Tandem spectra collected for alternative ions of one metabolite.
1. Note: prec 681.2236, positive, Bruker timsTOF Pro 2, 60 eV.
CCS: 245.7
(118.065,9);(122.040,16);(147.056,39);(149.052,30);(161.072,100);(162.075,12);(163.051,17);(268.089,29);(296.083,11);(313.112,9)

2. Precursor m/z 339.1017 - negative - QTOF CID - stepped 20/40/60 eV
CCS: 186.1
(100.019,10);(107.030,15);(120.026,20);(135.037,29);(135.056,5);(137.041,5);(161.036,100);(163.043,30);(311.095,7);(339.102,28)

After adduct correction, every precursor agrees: 340.1082 from 681.2236 as [2M+H]+, 340.1090 from 339.1017 as [M-H]-.
Formula: C16H13FN6O2
Fragments: from the [M-H]- precursor, 163.043 C7H4FN4-; 161.036 C8H5N2O2-; 135.056 C7H7N2O-; 100.019 C7H2N-
Smiles: NC(=O)c1ccc(NC(=O)Cn2nnc(-c3cccc(F)c3)n2)cc1
